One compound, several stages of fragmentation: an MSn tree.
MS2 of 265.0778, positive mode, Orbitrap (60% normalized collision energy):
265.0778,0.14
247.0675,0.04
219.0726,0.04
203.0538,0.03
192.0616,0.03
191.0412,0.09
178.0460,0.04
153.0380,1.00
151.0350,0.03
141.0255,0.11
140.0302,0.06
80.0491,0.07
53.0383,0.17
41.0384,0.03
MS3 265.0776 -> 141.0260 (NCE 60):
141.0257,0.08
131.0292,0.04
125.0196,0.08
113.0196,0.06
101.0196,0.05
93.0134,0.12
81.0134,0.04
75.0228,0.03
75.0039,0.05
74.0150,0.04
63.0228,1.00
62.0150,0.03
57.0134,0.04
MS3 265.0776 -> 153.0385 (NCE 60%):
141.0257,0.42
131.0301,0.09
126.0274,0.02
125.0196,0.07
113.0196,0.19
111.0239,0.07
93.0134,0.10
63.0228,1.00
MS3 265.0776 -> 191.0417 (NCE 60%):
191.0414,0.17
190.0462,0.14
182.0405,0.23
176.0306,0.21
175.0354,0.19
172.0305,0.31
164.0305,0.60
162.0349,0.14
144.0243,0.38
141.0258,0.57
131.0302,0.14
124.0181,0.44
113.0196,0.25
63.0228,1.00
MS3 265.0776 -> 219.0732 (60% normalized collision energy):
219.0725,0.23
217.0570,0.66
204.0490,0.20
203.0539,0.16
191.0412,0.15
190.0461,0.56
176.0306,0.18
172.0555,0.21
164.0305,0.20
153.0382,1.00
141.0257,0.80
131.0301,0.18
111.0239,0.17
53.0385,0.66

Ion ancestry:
C13H11F2N2O2+ -(C3H6O2)-> C10H5F2N2+
C13H11F2N2O2+ -(CH2O2)-> C12H9F2N2+
Adduct	[M+H]+
Formula	C13H10F2N2O2
Smiles	O=C(O)c1nn(-c2ccc(F)c(F)c2)c2c1CCC2
